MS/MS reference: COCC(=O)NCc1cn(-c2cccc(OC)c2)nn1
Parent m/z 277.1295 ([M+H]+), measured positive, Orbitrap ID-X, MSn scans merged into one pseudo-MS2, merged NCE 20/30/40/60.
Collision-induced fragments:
- mz 63.023 intensity 4 [C5H3+]
- mz 89.038 intensity 23 [C7H5+]
- mz 90.046 intensity 19 [C7H6+]
- mz 95.049 intensity 8 [C6H7O+]
- mz 103.054 intensity 8
- mz 117.057 intensity 51
- mz 130.065 intensity 21
- mz 133.052 intensity 4
- mz 145.052 intensity 41
- mz 148.076 intensity 10
- mz 160.076 intensity 100
- mz 277.130 intensity 10 [C13H17N4O3+]
